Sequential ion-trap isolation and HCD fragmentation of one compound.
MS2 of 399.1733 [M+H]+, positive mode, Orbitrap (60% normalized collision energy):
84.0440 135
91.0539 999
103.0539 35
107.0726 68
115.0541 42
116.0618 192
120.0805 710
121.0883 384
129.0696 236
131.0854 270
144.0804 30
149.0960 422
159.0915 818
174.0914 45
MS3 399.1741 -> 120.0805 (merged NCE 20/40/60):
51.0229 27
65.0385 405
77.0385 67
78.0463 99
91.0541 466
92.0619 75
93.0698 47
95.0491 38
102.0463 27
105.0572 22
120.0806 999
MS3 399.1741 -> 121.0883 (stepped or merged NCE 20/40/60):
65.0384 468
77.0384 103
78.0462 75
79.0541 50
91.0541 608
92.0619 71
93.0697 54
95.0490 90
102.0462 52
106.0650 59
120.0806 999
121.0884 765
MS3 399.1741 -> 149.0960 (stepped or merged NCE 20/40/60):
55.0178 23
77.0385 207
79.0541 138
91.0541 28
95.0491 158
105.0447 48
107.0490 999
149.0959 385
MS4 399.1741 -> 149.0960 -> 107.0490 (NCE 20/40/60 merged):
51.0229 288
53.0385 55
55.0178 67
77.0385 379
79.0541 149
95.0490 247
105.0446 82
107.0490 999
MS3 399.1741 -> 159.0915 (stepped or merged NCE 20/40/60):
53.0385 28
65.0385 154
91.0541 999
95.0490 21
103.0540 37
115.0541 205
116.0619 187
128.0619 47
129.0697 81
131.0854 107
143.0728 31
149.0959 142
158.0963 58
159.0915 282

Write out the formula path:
C22H27N2O3S+ -(C14H17NO3S)-> C8H10N+
C22H27N2O3S+ -(C14H16NO3S)-> C8H11N+
C22H27N2O3S+ -(C12H16O3S)-> C10H11N2+
Q: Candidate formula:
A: C22H26N2O3S
Q: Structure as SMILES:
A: Cc1ccc(N2CC(CNS(=O)(=O)c3ccc4c(c3)CCCC4)CC2=O)cc1
